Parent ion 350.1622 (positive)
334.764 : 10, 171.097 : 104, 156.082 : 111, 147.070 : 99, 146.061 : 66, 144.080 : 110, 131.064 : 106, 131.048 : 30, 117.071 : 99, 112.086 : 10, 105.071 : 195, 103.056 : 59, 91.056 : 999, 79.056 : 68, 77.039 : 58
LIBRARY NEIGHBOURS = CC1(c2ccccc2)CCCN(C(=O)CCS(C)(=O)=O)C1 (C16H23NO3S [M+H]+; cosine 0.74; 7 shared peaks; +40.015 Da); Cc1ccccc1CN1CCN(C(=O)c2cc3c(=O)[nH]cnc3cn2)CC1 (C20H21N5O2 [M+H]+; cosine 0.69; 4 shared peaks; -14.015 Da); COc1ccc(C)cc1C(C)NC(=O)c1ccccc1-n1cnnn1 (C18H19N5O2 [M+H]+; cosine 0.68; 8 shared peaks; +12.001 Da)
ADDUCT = [M+H]+
NEUTRAL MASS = 349.1539
FORMULA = C19H19N5O2
PRECURSOR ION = C19H20N5O2+
RDBE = 13
SMILES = O=C(Cn1nnc2ccccc21)NC1CC(=O)N(Cc2ccccc2)C1
NAME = 2-(1H-1,2,3-benzotriazol-1-yl)-N-(1-benzyl-5-oxopyrrolidin-3-yl)acetamide
INSTRUMENT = Bruker timsTOF Pro 2
COLLISION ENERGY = 60 eV
CCS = 250.3
